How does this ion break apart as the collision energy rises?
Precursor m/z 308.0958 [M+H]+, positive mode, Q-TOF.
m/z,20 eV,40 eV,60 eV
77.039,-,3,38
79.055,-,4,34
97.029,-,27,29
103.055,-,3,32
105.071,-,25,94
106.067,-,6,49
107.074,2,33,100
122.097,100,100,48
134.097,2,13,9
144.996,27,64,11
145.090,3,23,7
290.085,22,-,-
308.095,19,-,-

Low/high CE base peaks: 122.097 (C8H12N+) / 107.074 (C7H9N+).
- Assign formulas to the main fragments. 290.085 C15H16NO3S+, 145.090 C10H11N+, 144.996 C5H5O3S+, 134.097 C9H12N+, 122.097 C8H12N+, 107.074 C7H9N+, 105.071 C8H9+, 103.055 C8H7+
- Proposed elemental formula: C15H17NO4S
- What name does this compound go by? N-(3,5-dimethylphenyl)-2-[(2-methylfuran-3-yl)sulfonyl]acetamide
- Propose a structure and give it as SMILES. Cc1cc(C)cc(NC(=O)CS(=O)(=O)c2ccoc2C)c1
